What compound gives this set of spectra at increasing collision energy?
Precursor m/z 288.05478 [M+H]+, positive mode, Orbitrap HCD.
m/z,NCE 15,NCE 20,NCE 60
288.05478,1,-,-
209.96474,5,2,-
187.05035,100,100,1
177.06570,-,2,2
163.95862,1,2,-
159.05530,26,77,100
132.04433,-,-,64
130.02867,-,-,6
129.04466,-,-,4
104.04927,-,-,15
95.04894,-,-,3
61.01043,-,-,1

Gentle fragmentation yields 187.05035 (C10H7N2O2+) as the main ion, while stronger fragmentation makes 159.05530 (C9H7N2O+) the main ion.
FRAGMENTS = 187.05035 C10H7N2O2+, 159.05530 C9H7N2O+
FORMULA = C12H9N5O2S
SMILES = O=C(Cn1ncc2ccccc2c1=O)Nc1nncs1
